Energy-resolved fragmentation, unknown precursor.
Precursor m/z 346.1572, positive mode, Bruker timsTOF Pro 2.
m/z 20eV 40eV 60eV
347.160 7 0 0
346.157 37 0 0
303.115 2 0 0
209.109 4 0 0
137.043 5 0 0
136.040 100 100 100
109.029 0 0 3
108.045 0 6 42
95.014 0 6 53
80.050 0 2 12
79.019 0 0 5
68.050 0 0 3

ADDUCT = [M+H]+
FRAGMENTS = 136.040 C7H6NO2+
FORMULA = C18H20FN3O3
SMILES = COc1cc(F)ccc1N1CCN(C(=O)c2ccc(=O)n(C)c2)CC1
